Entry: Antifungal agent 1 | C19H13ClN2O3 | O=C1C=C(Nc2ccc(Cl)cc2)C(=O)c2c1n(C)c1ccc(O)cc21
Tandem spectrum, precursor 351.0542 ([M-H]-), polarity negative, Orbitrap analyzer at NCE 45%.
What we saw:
#ProductMz	Relative intensity
61.9879	3
131.0370	4
146.0604	6
150.0110	8
170.0605	14
199.0269	4
214.0503	18
225.0297	26
300.0525	8
307.0254	7
308.0347	12
315.0779	8
319.0257	6
323.0575	6
332.0349	8
333.0414	4
334.0508	3
335.0211	25
336.0291	100
351.0526	79
